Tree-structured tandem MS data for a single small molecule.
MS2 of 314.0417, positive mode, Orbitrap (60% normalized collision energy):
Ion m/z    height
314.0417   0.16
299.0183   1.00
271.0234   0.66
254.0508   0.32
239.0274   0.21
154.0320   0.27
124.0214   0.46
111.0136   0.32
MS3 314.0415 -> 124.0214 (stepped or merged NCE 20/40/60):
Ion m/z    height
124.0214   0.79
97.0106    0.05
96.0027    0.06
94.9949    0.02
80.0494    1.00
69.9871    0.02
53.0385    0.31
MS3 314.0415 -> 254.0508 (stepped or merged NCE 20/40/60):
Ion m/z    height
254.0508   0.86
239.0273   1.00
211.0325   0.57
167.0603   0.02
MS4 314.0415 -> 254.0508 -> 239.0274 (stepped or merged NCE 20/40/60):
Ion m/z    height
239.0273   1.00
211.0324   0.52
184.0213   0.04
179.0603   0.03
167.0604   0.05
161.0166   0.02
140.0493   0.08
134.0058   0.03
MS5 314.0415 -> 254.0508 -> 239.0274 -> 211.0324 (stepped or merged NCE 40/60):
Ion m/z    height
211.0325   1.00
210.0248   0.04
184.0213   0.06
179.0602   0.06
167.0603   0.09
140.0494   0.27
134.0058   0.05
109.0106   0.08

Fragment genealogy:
C15H12N3OS2+ -(C9H6N2OS)-> C6H6NS+
- Give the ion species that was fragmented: [M+H]+
- Give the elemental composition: C15H11N3OS2
- Elucidated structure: COc1ccc2nc(Nc3nc4ccccc4s3)sc2c1
